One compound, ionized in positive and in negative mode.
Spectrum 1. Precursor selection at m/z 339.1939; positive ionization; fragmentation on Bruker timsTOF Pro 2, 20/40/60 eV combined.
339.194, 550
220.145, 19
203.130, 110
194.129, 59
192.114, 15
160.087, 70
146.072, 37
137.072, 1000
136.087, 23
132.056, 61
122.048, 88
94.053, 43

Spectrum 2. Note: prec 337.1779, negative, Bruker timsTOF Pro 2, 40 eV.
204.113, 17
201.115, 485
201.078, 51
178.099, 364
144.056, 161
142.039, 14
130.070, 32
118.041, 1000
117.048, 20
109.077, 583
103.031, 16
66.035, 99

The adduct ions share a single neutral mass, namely 338.1866 from 339.1939 as [M+H]+, 338.1852 from 337.1779 as [M-H]-.
{"formula": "C18H22N6O", "fragments": "from the [M-H]- precursor, 201.115 C11H13N4-; 178.099 C9H12N3O-; 144.056 C8H6N3-; 118.041 C6H4N3-; 109.077 C6H9N2-", "smiles": "n1[nH]c(C(C)C)cc1C(=O)N1CCCN(c2ncccc2C#N)CC1"}
